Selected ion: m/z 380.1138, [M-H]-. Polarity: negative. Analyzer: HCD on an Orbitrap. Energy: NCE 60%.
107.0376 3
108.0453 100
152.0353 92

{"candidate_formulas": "C19H21F2NO3S (+0.1 ppm), C21H19NO6 (-0.4 ppm), C14H24F5NOS2 (-2.3 ppm), C12H25ClFNO9 (+2.3 ppm), C12H18F3N7O2S (+4.2 ppm); 59 CHNOPSFCl formulas within 5 ppm", "formula": "C21H19NO6", "class": "Phenylmethylamines", "groups": "carboxylic acid; phenol; aniline nitrogen; benzene ring", "smiles": "O=C(O)c1cc(N(Cc2ccccc2O)Cc2cc(O)ccc2O)ccc1O", "name": "Lavendustin A"}
